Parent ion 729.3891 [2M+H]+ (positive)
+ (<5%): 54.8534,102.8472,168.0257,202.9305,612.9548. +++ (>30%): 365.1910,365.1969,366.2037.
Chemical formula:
C21H24N4O2
Annotated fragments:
365.1969 C21H25N4O2+
MS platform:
Bruker timsTOF Pro 2
Energy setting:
20 eV
Collision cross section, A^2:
253.9
